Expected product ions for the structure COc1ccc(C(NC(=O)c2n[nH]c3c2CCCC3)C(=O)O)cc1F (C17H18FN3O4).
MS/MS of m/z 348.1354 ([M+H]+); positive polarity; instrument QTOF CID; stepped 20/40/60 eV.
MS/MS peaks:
77.0396:3 95.0299:3[C6H4F+] 112.0325:22 127.0560:32[C7H8FO+] 149.0718:36 155.0511:29[C8H8FO2+] 183.0464:100[C9H8FO3+] 302.1308:3[C16H17FN3O2+]
